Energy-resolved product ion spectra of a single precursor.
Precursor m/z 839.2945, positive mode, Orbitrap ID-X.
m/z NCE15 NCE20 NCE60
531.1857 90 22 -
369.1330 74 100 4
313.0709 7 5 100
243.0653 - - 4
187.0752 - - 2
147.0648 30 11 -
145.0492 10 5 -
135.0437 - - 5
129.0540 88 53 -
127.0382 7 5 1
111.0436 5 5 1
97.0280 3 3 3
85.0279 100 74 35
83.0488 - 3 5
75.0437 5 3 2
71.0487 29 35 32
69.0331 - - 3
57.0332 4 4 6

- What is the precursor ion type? [M+H]+
- Assigned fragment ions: 531.1857 C27H31O11+; 369.1330 C21H21O6+; 147.0648 C6H11O4+; 145.0492 C6H9O4+; 129.0540 C6H9O3+; 85.0279 C4H5O2+; 71.0487 C4H7O+
- Molecular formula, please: C39H50O20
- Class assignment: Flavonoid glycosides
- Give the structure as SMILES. C1(O)C(OC2C(Oc3c(-c4ccc(OC)cc4)oc4c(CC=C(C)C)c(OC5OC(CO)C(O)C(O)C5O)cc(O)c4c3=O)OC(C)C(O)C2O)OC(CO)C(O)C1O
- What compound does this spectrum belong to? Epimedin A
- Known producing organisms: Vancouveria hexandra, Epimedium sagittatum and others
